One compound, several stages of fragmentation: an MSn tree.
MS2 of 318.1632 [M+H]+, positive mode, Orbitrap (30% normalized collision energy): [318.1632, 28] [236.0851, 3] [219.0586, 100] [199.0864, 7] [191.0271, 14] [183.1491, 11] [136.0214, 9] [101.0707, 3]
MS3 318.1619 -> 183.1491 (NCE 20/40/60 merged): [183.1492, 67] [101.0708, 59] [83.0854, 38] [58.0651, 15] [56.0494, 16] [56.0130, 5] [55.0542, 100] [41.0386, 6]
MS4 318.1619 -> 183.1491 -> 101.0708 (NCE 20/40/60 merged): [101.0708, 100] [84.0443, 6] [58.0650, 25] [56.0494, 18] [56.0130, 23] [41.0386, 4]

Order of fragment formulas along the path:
C17H24N3OS+ -(C7H5NS)-> C10H19N2O+ -(C6H10)-> C4H9N2O+
{"formula": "C17H23N3OS", "smiles": "C1CCCCC1NCCCNC(=O)c1nc2ccccc2s1"}
